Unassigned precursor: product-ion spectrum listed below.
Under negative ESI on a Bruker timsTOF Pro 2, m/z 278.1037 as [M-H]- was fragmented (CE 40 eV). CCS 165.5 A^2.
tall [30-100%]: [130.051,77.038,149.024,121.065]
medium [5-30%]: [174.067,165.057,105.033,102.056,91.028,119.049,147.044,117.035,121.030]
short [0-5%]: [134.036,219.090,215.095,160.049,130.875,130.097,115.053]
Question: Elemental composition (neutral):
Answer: C14H17NO5
Question: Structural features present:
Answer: carboxylic acid, amide, methoxy, benzene ring, morpholine
Question: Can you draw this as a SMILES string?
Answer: COC(C(=O)N1CCOCC1C(=O)O)c1ccccc1
Question: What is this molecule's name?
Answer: 4-(2-methoxy-2-phenylacetyl)morpholine-3-carboxylic acid
